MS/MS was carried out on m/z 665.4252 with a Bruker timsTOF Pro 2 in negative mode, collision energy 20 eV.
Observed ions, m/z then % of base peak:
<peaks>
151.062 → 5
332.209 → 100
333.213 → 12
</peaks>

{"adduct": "[2M-H]-", "formula": "C17H27N5O2", "fragments": "332.209 C17H26N5O2-, 151.062 C6H7N4O-", "smiles": "CCc1nc(CNC(=O)N2CC3(CCC3)C2C2CCOCC2)n[nH]1"}
